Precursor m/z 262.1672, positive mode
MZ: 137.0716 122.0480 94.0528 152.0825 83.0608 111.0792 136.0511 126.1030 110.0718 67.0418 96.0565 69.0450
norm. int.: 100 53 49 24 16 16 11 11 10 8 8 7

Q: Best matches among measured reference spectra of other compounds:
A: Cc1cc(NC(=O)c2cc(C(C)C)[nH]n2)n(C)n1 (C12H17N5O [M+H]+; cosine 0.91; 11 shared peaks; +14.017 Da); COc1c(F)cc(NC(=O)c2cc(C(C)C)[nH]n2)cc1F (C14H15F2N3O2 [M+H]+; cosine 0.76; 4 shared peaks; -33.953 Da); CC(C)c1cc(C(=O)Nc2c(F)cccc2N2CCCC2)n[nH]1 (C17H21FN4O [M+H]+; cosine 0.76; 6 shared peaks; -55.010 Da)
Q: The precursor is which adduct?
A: [M+H]+
Q: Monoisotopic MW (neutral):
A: 261.1590
Q: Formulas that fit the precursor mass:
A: C11H24N3O2P (-2.6 ppm), C13H19N5O (+3.7 ppm), C12H23NO5 (+8.8 ppm); 8 CHNOPSFCl formulas within 10 ppm
Q: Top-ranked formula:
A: C13H19N5O
Q: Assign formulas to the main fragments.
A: 152.0825 C7H10N3O+; 137.0716 C7H9N2O+; 136.0511 C6H6N3O+; 126.1030 C6H12N3+; 94.0528 C5H6N2+
Q: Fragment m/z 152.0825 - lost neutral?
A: C6H10N2
Q: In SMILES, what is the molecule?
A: Cc1nn(C)c(NC(=O)c2cc(C(C)C)[nH]n2)c1C
Q: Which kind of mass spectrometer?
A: Bruker timsTOF Pro 2
Q: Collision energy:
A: 60 eV
Q: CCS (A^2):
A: 166.8
